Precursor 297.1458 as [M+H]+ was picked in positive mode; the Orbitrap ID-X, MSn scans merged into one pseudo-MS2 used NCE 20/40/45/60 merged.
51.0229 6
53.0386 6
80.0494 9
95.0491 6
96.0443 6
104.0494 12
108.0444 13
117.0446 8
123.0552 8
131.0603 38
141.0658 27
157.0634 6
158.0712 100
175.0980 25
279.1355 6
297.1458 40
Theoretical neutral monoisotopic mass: 296.1386. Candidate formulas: C15H16N6O (-0.1 ppm), C7H17F5N6O (+0.4 ppm), C17H19F3O (-0.9 ppm), C14H26ClFOS (+2.8 ppm); 17 CHNOPSFCl formulas within 5 ppm. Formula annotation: C15H16N6O. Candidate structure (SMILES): CCc1cc(C(=O)NCc2cccnc2-n2ccnc2)n[nH]1.
